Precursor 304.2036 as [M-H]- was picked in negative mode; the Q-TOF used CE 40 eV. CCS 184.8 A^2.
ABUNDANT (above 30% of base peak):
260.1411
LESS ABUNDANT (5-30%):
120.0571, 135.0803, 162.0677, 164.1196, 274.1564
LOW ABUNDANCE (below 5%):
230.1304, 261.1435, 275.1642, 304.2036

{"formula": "C17H27N3O2", "fragments": "260.1411 C14H18N3O2-, 164.1196 C9H14N3-, 162.0677 C8H8N3O-", "smiles": "CCN(CC)c1ccc(NC(=O)C2CCOC2C(C)C)cn1"}
